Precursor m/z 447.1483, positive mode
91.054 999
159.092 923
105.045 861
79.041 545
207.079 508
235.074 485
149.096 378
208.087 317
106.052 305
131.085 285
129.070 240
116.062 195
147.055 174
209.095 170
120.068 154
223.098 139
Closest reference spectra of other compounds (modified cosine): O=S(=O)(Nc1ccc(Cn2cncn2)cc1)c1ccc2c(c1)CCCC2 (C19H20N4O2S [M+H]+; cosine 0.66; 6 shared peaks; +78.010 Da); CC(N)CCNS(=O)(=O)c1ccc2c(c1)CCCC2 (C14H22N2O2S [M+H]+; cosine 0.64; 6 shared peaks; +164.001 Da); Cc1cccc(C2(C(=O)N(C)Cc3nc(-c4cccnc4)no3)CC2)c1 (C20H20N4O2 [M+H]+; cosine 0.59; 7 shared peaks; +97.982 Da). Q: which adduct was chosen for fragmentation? [M+H]+. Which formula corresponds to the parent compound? C24H22N4O3S. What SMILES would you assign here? O=S(=O)(Nc1ccccc1Cc1nc(-c2cccnc2)no1)c1ccc2c(c1)CCCC2. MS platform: Orbitrap ID-X. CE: 60% (normalized).
